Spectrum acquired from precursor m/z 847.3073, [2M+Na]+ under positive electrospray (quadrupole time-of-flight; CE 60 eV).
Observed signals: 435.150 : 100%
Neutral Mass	412.1598
Formula	C23H22F2N2O3
Smiles	CC1CN(C(=O)CCc2ncc(-c3c(F)cccc3F)o2)CC(c2ccccc2)O1
